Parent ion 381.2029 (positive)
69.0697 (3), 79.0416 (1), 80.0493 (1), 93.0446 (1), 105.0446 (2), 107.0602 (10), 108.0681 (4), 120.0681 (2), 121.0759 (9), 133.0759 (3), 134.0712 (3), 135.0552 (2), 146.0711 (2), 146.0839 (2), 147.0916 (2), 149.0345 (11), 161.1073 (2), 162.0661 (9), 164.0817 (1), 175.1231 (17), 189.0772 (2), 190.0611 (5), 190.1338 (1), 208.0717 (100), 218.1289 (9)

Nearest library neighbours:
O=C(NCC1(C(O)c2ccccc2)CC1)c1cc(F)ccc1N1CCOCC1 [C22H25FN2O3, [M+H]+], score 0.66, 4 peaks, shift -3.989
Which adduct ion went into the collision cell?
[M+H]+
Monoisotopic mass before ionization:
380.1961
Formula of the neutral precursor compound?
C20H24N6O2
Rings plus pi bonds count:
12
Annotated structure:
C(=O)(NCC1CCN(c2ccncc2)CC1)c1cn(C)c2c(cnn2C)c1=O
MS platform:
Orbitrap ID-X
Collision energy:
NCE 60
